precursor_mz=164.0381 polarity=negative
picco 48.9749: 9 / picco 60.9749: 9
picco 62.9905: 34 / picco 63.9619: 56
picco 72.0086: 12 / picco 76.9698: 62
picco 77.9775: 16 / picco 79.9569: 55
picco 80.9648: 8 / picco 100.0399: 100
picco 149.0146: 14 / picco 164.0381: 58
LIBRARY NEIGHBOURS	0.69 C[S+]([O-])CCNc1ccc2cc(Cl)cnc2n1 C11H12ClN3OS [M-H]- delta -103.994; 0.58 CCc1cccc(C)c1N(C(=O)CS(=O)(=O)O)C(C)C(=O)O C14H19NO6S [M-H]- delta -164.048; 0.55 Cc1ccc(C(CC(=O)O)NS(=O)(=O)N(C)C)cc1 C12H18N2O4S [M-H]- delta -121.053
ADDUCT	[M-H]-
CANDIDATE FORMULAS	C6H4FN5 (+1.8 ppm), C5H11NO3S (-3.6 ppm)
FORMULA	C5H11NO3S
FRAGMENTS	149.0146 C4H7NO3S-; 100.0399 C4H6NO2-; 79.9569 O3S-; 72.0086 C2H2NO2-; 62.9905 CH3OS-; 60.9749 CHOS-; 48.9749 HOS-
CLASS	Organic acids and derivatives > Carboxylic acids and derivatives > Amino acids, peptides, and analogues
NP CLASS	Amino acids and Peptides > Small peptides > Aminoacids
SMILES	C[S+]([O-])CCC(N)C(=O)O
MAIN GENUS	Bombyx
INSTRUMENT	Orbitrap ID-X
COLLISION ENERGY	NCE 20
